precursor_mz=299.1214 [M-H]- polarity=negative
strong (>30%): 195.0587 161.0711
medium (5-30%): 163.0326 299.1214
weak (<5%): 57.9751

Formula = C17H20N2OS
Smiles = COc1ccccc1CNC(=S)NCCc1ccccc1
Instrument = Orbitrap ID-X
Collision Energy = 20% (normalized)
